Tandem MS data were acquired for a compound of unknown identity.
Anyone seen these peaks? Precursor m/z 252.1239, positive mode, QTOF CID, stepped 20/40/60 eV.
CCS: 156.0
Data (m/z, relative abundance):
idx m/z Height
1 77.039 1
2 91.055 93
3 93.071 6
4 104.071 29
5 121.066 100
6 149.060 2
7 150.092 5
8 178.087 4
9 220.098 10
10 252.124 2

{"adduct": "[M+H]+", "formula": "C13H17NO4", "smiles": "COC(=O)CCNC(=O)Cc1ccccc1OC"}
